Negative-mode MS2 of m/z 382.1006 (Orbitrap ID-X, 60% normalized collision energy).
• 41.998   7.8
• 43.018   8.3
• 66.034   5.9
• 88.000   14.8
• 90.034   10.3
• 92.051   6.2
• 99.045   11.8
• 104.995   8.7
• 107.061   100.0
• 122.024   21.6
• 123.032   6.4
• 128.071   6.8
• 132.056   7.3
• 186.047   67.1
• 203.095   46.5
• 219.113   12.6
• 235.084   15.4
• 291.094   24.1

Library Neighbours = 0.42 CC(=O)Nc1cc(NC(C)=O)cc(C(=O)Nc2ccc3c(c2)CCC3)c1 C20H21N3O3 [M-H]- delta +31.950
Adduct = [M-H]-
Neutral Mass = 383.1093
Formula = C17H16F3N3O4
Precursor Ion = C17H15F3N3O4-
Fragments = 203.095 C12H13NO2-; 128.071 C6H10NO2-; 99.045 C5H7O2-; 92.051 C6H6N-; 90.034 C6H4N-; 66.034 C4H4N-; 43.018 C2H3O-; 41.998 CNO-
Smiles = O=C(O)c1cnn(-c2cccc(NC(=O)C3CCCOC3)c2)c1C(F)(F)F
